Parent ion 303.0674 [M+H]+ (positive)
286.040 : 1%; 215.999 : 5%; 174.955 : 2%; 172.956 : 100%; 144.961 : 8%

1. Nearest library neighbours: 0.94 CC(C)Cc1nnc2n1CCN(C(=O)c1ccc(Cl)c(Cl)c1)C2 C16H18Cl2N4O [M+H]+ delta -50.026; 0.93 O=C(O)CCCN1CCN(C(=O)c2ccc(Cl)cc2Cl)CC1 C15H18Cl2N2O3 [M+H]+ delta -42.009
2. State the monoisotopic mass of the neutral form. 302.0589
3. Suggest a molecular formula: C13H16Cl2N2O2
4. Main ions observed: 215.999 C9H8Cl2NO+, 172.956 C7H3Cl2O+, 144.961 C6H3Cl2+
5. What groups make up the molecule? amide, alcohol, secondary amine, benzene ring, piperazine, aryl chloride
6. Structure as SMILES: C1C(CCO)NCCN1C(=O)c1c(Cl)cccc1Cl
7. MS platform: Bruker timsTOF Pro 2
8. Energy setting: 40 eV
